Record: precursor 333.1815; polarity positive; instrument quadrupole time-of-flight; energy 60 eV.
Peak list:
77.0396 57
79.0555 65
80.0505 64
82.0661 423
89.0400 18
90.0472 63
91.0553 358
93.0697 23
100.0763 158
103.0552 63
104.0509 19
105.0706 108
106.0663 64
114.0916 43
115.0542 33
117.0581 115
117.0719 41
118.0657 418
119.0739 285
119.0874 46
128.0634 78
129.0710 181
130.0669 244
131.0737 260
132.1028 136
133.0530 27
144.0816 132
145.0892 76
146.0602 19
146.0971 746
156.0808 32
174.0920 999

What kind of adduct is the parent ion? [M+H]+
Which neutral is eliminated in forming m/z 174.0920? C7H13NO3
Key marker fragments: 91.0553 = benzyl/tropylium
Neutral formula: C18H24N2O4
In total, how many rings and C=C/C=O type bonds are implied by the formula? 8
Contained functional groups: amide; lactam; alcohol; methoxy; benzene ring; pyrrolidine
Structure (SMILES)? O=C(Cc1cccc(N2CCCC2=O)c1)N1CC(OC)CC1CO
